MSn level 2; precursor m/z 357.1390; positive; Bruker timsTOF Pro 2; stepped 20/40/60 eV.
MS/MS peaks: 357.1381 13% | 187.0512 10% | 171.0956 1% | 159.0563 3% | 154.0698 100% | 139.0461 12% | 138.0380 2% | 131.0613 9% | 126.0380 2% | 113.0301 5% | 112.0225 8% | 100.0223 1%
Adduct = [M+H]+
Formula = C18H20N4O2S
Smiles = CCC(C)(NC(=O)Cn1c(=O)cnc2ccccc21)c1nc(C)cs1
